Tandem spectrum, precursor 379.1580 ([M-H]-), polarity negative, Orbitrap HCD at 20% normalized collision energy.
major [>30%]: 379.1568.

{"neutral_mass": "380.1657", "formula": "C20H28O5S", "rdbe": "7"}
